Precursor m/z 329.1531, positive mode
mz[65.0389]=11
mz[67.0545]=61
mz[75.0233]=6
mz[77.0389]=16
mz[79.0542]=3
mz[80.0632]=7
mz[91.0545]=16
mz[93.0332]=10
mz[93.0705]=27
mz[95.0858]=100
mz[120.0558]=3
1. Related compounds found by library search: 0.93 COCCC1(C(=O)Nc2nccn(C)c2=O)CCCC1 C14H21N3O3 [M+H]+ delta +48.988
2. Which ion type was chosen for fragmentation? [M+H]+
3. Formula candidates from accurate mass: C15H24N2O4S (+0.4 ppm), C14H22FN4O2P (-1.9 ppm), C14H29ClO4S (-5.1 ppm), C11H20N8O2S (+8.6 ppm); 50 CHNOPSFCl formulas within 10 ppm
4. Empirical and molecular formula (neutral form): C15H24N2O4S
5. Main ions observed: 95.0858 C7H11+; 93.0705 C7H9+; 91.0545 C7H7+; 77.0389 C6H5+; 67.0545 C5H7+
6. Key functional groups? alcohol, secondary amine, sulfonamide, benzene ring
7. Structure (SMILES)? NS(=O)(=O)c1ccc(OCCNC2(CCO)CCCC2)cc1
8. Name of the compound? 4-(2-{[1-(2-hydroxyethyl)cyclopentyl]amino}ethoxy)benzene-1-sulfonamide
9. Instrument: Bruker timsTOF Pro 2
10. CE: 60 eV
11. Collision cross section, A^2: 180.9
